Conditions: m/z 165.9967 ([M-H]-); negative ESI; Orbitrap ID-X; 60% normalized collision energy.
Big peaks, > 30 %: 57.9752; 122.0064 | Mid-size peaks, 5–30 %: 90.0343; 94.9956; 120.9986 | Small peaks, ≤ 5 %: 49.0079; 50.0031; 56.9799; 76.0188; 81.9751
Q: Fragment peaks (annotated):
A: 122.0064 C6H4NS-; 120.9986 C6H3NS-
Q: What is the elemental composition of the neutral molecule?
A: C7H5NO2S
Q: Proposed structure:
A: O=C(O)c1cc2ccsc2[nH]1
